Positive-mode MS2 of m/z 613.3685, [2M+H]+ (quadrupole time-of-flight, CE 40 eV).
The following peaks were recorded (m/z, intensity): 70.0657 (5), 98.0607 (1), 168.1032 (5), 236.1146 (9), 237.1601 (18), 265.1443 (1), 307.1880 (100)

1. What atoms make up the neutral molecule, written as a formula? C14H22N6O2
2. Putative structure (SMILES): CC(C)N1CC(C(=O)N2CCCC2c2nnn[nH]2)CCC1=O
